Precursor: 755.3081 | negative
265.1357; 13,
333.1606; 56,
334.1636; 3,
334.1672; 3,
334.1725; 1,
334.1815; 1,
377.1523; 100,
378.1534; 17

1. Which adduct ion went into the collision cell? [2M-H]-
2. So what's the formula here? C22H22N2O4
3. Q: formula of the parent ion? C44H43N4O8-
4. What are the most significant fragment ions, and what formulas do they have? 377.1523 C22H21N2O4-; 333.1606 C21H21N2O2-; 265.1357 C17H17N2O-
5. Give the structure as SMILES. O=C(Cc1ccc(NC(=O)C2(C(=O)O)CC2)cc1)N1CCCc2ccccc21
6. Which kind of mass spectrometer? Bruker timsTOF Pro 2
7. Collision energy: 40 eV
8. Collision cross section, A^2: 274.4
